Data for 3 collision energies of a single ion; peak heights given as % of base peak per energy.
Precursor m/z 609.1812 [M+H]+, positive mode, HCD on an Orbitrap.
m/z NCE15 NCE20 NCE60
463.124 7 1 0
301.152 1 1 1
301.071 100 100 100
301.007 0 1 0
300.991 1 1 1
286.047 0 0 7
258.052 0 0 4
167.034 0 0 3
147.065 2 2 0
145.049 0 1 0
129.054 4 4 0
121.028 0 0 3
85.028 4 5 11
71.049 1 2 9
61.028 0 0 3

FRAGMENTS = 301.071 C16H13O6+, 85.028 C4H5O2+
FORMULA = C28H32O15
SMILES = COc1ccc(-c2oc3cc(OC4OC(C)C(O)C(O)C4O)cc(O)c3c(=O)c2OC2OC(CO)C(O)C(O)C2O)cc1
REPORTED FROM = Asplenium bulbiferum
